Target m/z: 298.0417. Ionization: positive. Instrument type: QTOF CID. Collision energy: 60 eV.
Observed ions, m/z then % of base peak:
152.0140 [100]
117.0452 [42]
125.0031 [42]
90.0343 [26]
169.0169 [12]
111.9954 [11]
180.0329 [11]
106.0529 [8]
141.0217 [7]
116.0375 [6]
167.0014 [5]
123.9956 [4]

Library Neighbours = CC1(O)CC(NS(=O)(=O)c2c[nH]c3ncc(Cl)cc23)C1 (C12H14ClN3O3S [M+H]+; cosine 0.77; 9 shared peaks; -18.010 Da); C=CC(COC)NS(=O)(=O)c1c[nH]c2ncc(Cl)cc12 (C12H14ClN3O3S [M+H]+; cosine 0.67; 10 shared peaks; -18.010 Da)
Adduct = [M+H]+
Neutral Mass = 297.0339
Formula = C12H12ClN3O2S
Precursor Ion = C12H13ClN3O2S+
Smiles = c12cc(Cl)cnc1[nH]cc2S(=O)(=O)N(C)CC#CC
